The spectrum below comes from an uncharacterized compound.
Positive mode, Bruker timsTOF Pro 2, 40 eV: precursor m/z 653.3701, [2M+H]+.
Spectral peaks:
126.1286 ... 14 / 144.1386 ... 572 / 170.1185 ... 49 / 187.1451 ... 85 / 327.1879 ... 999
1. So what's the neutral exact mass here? 326.1806
2. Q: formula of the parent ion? C34H49F4N4O4+
3. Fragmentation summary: 327.1879 C17H25F2N2O2+, 187.1451 C9H19N2O2+, 170.1185 C9H16NO2+, 144.1386 C8H18NO+
4. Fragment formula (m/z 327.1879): C17H25F2N2O2+
5. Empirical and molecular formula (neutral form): C17H24F2N2O2
6. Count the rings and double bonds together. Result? 6
7. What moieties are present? alcohol; urea; benzene ring; piperidine; aryl fluoride
8. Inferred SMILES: CCC1(CO)CCN(C(=O)NC(C)c2ccc(F)cc2F)CC1
9. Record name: N-[(1R)-1-(2,4-difluorophenyl)ethyl]-4-ethyl-4-(hydroxymethyl)piperidine-1-carboxamide
